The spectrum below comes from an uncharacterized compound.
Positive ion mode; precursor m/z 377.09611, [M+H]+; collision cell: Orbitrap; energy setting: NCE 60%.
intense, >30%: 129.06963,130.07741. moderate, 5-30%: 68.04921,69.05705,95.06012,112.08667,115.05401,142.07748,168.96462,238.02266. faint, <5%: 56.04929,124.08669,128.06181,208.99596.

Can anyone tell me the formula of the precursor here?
C17H22BrN4O+
Note: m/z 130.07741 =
C10H10+
Neutral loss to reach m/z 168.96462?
C10H16N4O
State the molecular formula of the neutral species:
C17H21BrN4O
Can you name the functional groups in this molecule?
amide; tertiary amine; benzene ring; pyrrolidine; pyrazole; aryl bromide
SMILES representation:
Cc1n[nH]c(C)c1NC(=O)CN1CCCC1c1cccc(Br)c1
